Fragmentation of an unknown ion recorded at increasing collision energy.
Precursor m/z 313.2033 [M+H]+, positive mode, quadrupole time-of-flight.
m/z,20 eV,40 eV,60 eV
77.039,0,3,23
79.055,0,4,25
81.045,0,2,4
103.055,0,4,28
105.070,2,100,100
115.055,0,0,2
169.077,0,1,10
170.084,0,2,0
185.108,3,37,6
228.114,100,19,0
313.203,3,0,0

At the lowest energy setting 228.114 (C13H14N3O+) is the base peak; at the highest, 105.070 (C8H9+) is.
Formula: C18H24N4O
Smiles: n1(CCc2ccccc2)ccnc1CNC(=O)N(C)C1CCC1
